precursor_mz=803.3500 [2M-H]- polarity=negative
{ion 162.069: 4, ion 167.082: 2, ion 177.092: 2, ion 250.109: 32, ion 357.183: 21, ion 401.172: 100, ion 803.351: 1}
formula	C21H26N2O6
smiles	COc1cc2c(cc1OC)C(CC(=O)O)N(C(=O)CCc1c(C)noc1C)CC2
instrument	Bruker timsTOF Pro 2
collision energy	20/40/60 eV combined
ccs	272.8
